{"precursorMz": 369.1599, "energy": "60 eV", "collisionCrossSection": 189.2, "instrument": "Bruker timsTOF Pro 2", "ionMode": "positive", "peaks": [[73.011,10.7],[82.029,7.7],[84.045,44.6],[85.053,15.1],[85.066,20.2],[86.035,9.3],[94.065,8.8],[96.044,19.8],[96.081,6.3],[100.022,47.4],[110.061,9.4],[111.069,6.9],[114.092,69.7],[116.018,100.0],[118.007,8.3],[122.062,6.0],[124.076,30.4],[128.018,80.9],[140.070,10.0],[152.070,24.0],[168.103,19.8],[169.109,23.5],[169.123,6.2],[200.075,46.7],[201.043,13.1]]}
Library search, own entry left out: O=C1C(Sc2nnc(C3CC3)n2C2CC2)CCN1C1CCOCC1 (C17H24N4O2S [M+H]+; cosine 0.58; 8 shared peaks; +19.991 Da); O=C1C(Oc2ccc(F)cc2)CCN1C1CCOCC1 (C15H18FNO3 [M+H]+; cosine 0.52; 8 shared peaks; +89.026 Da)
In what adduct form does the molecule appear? [M+H]+
Possible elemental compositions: C16H30ClO5P (+1.9 ppm), C16H24N4O4S (+2.2 ppm), C12H23F2N6O3P (-3.0 ppm), C12H24N4O9 (-4.6 ppm), C13H26ClFN6OS (-9.5 ppm); 80 CHNOPSFCl formulas within 10 ppm
Proposed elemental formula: C16H24N4O4S
Molecular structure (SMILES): O=C1C(Sc2n[nH]c(=O)n2CC2CCCO2)CCN1C1CCOCC1
